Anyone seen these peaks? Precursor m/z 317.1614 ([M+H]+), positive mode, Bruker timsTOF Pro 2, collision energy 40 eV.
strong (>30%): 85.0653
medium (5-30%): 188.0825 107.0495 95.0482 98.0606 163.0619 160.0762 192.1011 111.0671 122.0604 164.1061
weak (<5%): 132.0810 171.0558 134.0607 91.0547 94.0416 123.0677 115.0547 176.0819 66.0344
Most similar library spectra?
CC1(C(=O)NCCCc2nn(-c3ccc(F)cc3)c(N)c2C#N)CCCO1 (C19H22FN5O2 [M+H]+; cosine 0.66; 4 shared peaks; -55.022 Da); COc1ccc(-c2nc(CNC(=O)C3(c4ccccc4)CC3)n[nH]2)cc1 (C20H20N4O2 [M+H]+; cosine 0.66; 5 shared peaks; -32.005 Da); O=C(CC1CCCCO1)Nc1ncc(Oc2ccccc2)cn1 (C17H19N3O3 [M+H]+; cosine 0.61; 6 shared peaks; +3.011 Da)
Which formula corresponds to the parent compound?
C16H20N4O3
Give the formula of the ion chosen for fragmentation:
C16H21N4O3+
Moieties:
amide; methoxy; benzene ring
Putative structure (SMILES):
COC1(C(=O)NCc2nc(COc3ccccc3)n[nH]2)CCC1
